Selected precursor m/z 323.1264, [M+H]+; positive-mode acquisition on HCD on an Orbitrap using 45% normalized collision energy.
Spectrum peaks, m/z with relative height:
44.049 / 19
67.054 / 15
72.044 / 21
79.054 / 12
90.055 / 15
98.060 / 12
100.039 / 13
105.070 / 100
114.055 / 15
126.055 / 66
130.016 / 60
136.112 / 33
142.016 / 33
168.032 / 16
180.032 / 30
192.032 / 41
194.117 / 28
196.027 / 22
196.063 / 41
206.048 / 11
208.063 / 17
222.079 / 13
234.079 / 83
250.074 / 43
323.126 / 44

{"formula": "C15H19ClN4O2", "smiles": "CN1CC2(CC3CCC(C2)N3c2ncc(Cl)cn2)OCC1=O"}
